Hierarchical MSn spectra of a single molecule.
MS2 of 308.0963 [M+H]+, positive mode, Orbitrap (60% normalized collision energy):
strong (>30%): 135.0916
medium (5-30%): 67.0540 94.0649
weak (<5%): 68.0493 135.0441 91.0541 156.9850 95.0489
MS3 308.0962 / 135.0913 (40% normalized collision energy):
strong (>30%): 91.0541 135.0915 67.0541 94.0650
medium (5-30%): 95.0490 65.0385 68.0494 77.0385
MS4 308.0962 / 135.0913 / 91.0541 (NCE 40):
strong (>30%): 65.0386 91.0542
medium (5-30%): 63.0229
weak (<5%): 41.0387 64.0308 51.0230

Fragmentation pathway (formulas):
C15H16ClFN3O+, minus C7H5ClFNO gives C8H11N2+, minus CH4N2 gives C7H7+
Composition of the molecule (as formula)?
C15H15ClFN3O
What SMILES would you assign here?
Cn1nc(CNC(=O)c2c(F)cccc2Cl)cc1C1CC1
